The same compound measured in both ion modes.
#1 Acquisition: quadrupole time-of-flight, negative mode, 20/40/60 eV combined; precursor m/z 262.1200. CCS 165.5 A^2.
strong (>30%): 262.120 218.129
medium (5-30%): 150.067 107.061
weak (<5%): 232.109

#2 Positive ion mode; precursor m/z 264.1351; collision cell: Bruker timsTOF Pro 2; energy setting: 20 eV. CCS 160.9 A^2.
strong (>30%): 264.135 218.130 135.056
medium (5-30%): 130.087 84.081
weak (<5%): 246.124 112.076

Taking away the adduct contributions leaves 263.1273 from 262.1200 as [M-H]-, 263.1278 from 264.1351 as [M+H]+.
Which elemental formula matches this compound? C13H17N3O3
Main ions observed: from the [M-H]- precursor, 232.109 C12H14N3O2-, 218.129 C12H16N3O-, 150.067 C7H8N3O-, 107.061 C6H7N2-
Inferred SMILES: C1CN(C(=O)c2cc(C3CC3)[nH]n2)CC1(C)C(=O)O
Annotated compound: 1-(5-cyclopropyl-1H-pyrazole-3-carbonyl)-3-methylpyrrolidine-3-carboxylic acid
